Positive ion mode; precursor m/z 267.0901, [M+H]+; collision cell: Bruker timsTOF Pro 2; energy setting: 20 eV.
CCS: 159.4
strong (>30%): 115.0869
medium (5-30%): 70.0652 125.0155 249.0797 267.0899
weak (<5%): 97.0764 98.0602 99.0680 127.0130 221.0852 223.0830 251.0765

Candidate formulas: C13H15ClN2O2 (+2.3 ppm), C7H15F4N2O2P (+7.9 ppm), C14H10N4O2 (+9.2 ppm); 26 CHNOPSFCl formulas within 10 ppm
Composition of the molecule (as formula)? C13H15ClN2O2
Identify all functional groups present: amide, lactam, benzene ring, aryl chloride
Proposed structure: O=C(Cc1cccc(Cl)c1)NC1CCCNC1=O
